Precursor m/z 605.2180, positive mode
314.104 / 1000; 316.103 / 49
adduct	[2M+Na]+
neutral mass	291.1140
formula	C12H21NO5S
rdbe	3
instrument	Bruker timsTOF Pro 2
collision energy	20 eV
ccs	229.2
